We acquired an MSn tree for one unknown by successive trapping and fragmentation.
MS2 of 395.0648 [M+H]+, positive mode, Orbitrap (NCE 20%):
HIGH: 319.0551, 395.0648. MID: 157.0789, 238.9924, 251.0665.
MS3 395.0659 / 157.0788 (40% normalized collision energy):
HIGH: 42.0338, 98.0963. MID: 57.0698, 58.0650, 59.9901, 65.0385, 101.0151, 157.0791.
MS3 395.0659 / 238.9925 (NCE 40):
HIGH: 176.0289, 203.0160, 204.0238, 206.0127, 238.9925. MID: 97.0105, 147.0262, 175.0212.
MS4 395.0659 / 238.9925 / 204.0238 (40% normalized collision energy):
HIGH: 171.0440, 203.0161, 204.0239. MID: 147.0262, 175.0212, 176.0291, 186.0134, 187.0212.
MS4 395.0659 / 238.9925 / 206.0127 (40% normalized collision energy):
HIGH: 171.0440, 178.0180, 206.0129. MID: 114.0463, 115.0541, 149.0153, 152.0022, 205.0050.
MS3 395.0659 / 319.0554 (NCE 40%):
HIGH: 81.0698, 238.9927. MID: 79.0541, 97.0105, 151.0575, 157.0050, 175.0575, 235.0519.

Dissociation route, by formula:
C18H20ClN2O2S2+, minus C11H7ClO2S gives C7H13N2S+
C18H20ClN2O2S2+, minus C7H12N2S gives C11H8ClO2S+, minus Cl gives C11H8O2S+
C18H20ClN2O2S2+, minus C7H12N2S gives C11H8ClO2S+, minus HS gives C11H7ClO2+
C18H20ClN2O2S2+, minus CH4N2S gives C17H16ClO2S+
Question: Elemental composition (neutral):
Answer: C18H19ClN2O2S2
Question: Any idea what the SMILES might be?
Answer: CC1(C)CC2(CC(c3cccs3)c3cc(Cl)c(O)cc3O2)NC(=S)N1
